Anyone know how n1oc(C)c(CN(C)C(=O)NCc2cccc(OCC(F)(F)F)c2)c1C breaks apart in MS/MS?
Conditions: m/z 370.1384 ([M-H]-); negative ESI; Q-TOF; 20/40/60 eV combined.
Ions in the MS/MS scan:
MAJOR (> 30 %) | 241.079 / 261.086
MODERATE (5–30 %) | 115.020 / 135.024 / 155.032 / 164.051 / 221.072 / 370.138
MINOR (≤ 5 %) | 117.034 / 184.059
CCS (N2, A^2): 186.7
